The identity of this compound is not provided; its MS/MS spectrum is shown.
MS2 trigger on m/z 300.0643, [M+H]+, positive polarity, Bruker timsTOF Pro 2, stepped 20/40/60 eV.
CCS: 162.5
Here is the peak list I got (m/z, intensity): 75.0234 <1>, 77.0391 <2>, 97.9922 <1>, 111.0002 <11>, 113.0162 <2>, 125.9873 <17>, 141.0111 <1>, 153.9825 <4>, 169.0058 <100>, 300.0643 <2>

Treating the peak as [M+H]+ leaves a neutral of 300.0643 - 1.0073 = 299.0570 Da.
Of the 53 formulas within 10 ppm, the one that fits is C13H14ClNO5 (+3.3 ppm, RDBE 7).
Taking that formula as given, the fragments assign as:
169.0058 C8H6ClO2+, loss of C5H9NO3
153.9825 C7H3ClO2+, loss of C6H12NO3
125.9873 C6H3ClO+, loss of C7H12NO4
111.0002 C6H4Cl+, loss of C7H11NO5
The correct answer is 4-(4-chloro-2-methoxybenzoyl)morpholine-2-carboxylic acid, C13H14ClNO5, SMILES COc1cc(Cl)ccc1C(=O)N1CCOC(C(=O)O)C1.
Heads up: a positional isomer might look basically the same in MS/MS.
